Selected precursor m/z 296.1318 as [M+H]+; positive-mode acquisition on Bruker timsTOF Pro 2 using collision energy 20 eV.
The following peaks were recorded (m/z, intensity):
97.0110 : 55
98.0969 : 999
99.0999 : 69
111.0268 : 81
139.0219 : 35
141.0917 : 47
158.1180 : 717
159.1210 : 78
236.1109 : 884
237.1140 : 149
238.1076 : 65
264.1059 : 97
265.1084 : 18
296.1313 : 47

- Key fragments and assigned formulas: 264.1059 C14H18NO2S+; 236.1109 C13H18NOS+; 158.1180 C8H16NO2+; 141.0917 C8H13O2+; 139.0219 C7H7OS+; 111.0268 C6H7S+; 98.0969 C6H12N+; 97.0110 C5H5S+
- What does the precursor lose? CH4O (methanol) to 264.1059
- Molecular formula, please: C15H21NO3S
- Structure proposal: C(=O)(CCc1ccsc1)NC1(C(=O)OC)CCCCC1
- Annotated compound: methyl 1-[3-(thiophen-3-yl)propanamido]cyclohexane-1-carboxylate
